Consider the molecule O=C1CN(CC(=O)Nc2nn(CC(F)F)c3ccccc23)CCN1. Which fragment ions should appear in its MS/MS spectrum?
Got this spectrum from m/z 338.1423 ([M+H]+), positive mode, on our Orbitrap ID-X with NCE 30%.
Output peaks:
56.049|5.0 (C3H6N+); 73.076|9.4 (C3H9N2+); 85.076|100.0 (C4H9N2+); 113.071|71.0 (C5H9N2O+); 198.084|6.8 (C9H10F2N3+); 210.084|28.8 (C10H10F2N3+); 238.079|3.2 (C11H10F2N3O+); 310.148|6.4 (C14H18F2N5O+)
